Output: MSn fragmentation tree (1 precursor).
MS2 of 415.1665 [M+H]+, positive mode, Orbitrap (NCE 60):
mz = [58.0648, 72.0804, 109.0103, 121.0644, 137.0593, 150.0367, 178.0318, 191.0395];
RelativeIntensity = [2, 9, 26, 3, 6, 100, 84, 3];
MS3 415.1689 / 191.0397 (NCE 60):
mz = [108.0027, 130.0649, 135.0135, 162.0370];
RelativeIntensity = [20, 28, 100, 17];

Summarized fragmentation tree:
C22H27N2O4S+, minus C12H18NO3 gives C10H9NOS+
formula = C22H26N2O4S
name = diltiazem
smiles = C1(OC(C)=O)C(=O)N(CCN(C)C)c2ccccc2SC1c1ccc(OC)cc1
